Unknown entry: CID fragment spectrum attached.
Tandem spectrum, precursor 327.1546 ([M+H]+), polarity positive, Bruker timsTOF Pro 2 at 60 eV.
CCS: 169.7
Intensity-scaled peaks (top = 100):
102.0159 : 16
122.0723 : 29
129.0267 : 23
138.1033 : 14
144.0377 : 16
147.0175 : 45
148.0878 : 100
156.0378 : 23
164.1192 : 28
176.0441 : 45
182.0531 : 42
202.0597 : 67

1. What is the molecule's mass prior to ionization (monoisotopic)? 326.1467
2. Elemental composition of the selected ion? C14H18F3N6+
3. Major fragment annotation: 202.0597 C8H7F3N3+; 182.0531 C8H6F2N3+; 176.0441 C6H5F3N3+; 148.0878 C8H10N3+; 147.0175 C5H2F3N2+
4. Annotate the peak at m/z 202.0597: C8H7F3N3+
5. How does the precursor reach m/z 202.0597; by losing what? C6H11N3
6. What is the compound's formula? C14H17F3N6
7. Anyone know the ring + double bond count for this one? 8
8. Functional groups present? pyrimidine, trifluoromethyl
9. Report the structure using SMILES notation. CC(C)c1nnc2n1CC(Nc1nccc(C(F)(F)F)n1)CC2
